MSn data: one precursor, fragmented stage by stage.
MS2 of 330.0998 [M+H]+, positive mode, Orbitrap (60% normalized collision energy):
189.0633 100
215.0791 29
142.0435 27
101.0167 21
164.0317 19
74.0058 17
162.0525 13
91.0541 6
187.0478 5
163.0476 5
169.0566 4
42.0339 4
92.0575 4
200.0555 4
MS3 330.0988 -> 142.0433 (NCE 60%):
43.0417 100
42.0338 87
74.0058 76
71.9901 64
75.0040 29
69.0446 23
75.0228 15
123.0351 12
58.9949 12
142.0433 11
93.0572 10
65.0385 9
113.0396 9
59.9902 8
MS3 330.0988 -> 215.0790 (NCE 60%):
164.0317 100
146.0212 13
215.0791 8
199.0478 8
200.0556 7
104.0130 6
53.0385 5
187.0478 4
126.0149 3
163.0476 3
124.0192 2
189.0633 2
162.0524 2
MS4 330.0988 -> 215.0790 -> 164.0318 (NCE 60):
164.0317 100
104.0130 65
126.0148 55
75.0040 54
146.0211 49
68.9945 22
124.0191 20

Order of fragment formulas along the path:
C13H15F3N5S+ -(C8H7F3N2)-> C5H8N3S+
C13H15F3N5S+ -(C3H5N3S)-> C10H10F3N2+ -(CH6FN)-> C9H4F2N+
Question: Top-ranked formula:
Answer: C13H14F3N5S
Question: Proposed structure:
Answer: Cc1nsc(N2CCN(c3ccc(C(F)(F)F)cn3)CC2)n1
